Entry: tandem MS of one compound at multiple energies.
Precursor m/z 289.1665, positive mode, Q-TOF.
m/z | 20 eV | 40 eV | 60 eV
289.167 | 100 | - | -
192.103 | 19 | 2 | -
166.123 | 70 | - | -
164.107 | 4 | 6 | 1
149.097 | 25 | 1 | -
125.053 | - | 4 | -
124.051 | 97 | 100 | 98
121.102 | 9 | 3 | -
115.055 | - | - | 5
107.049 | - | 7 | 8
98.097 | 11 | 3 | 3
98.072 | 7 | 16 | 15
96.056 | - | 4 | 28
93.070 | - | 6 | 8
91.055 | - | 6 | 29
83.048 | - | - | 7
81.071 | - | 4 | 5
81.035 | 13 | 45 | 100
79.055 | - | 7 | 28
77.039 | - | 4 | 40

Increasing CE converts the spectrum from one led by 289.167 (C15H21N4O2+) to one led by 81.035 (C5H5O+).
In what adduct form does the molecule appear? [M+H]+
Assigned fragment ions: 192.103 C11H14NO2+, 166.123 C10H16NO+, 149.097 C10H13O+, 124.051 C5H6N3O+, 98.097 C6H12N+, 98.072 C4H8N3+, 96.056 C4H6N3+, 91.055 C7H7+
Chemical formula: C15H20N4O2
Which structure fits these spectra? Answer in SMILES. Cn1nccc1NC(=O)N1CCCCCC1c1ccco1
